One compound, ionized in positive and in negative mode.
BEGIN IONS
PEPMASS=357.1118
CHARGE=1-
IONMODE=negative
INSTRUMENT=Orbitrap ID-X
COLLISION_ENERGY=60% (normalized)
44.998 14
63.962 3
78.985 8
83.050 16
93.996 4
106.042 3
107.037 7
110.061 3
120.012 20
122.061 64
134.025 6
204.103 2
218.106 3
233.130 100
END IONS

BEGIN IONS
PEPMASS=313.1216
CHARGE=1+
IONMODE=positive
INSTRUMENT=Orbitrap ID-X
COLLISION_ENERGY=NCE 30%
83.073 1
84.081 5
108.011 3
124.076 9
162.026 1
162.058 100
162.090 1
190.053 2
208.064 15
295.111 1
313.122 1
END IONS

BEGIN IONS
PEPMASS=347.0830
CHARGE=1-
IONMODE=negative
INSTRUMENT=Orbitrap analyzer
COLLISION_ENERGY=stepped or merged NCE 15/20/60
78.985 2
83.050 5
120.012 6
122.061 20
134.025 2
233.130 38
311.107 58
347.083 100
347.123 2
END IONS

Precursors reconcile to 312.1136 from 357.1118 as [M+HCOO]-, 312.1143 from 313.1216 as [M+H]+, 312.1136 from 347.0830 as [M+Cl]-.
Composition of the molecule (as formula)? C14H20N2O4S. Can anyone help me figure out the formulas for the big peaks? from the [M+H]+ precursor, 162.058 C6H12NO2S+; 124.076 C7H10NO+; 108.011 C2H6NO2S+; 84.081 C5H10N+. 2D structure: COc1ccccc1NC(=O)C1CCCN(S(C)(=O)=O)C1.
